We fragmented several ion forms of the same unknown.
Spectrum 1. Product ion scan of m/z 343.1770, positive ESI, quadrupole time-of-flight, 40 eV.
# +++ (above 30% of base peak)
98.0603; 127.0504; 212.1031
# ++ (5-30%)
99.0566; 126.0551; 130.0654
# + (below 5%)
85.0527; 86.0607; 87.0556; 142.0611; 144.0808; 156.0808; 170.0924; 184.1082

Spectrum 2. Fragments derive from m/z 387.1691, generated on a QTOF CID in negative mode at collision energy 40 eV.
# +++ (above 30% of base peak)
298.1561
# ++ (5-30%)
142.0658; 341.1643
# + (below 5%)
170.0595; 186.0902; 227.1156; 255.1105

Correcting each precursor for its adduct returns 342.1697 from 343.1770 as [M+H]+, 342.1709 from 387.1691 as [M+HCOO]-.
{"formula": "C18H22N4O3", "fragments": "from the [M+HCOO]- precursor, 341.1643 C18H21N4O3-; 298.1561 C17H20N3O2-; 142.0658 C10H8N-", "smiles": "O=C(CN1CCOCC1Cc1c[nH]c2ccccc12)N1CCNC1=O"}
